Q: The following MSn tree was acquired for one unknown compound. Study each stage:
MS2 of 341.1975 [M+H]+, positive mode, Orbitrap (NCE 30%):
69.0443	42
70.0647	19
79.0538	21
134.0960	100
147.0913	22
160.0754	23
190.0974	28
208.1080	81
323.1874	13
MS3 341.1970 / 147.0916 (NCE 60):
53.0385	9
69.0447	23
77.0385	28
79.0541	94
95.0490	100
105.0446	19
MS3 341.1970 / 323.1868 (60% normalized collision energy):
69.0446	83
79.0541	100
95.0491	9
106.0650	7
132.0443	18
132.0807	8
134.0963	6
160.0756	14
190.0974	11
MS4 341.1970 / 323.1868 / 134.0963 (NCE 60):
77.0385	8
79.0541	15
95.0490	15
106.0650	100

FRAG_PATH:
C19H25N4O2+, minus C10H14N2O2 gives C9H11N2+
C19H25N4O2+, minus H2O gives C19H23N4O+, minus C10H11N3O gives C9H12N+
{"formula": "C19H24N4O2", "smiles": "O=C(NC1CC(Cn2cccn2)CC1O)N1CCCc2ccccc21"}
